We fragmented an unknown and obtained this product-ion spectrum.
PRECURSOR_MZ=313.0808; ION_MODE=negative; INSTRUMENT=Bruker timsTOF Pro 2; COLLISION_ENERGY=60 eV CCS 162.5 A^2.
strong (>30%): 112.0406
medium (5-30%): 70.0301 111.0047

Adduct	[M-H]-
Neutral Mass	314.0878
Precursor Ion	C14H12F3N2O3-
Formula	C14H13F3N2O3
Smiles	O=C(NCCN1C(=O)CCCC1=O)c1cc(F)c(F)c(F)c1
